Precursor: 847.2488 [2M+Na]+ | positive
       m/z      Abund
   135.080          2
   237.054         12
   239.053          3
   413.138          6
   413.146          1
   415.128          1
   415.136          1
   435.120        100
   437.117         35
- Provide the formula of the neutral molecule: C21H21ClN4O3
- Translate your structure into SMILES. COC(=O)CC(NC(=O)c1nc(C)n(-c2ccc(Cl)cc2)n1)c1ccc(C)cc1
- MS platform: Bruker timsTOF Pro 2
- CE: 40 eV
